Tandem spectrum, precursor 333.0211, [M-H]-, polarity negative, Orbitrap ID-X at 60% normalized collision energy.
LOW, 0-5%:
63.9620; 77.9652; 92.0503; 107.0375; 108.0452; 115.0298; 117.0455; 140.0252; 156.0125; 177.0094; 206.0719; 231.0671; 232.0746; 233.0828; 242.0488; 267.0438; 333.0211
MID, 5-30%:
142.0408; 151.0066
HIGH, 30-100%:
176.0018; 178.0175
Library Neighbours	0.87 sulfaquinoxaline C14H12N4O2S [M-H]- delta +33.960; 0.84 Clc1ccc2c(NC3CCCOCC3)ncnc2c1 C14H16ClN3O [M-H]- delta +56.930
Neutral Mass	334.0291
Formula	C14H11ClN4O2S
Fragments	178.0175 C8H5ClN3-; 176.0018 C8H3ClN3-; 142.0408 C8H4N3-; 140.0252 C8H2N3-
Class	Benzene and substituted derivatives / Benzenesulfonamides
Groups	aniline nitrogen; sulfonamide; benzene ring; aryl chloride
Name	Chlorsulfaquinoxaline
Smiles	Nc1ccc(S(=O)(=O)Nc2cnc3c(Cl)cccc3n2)cc1
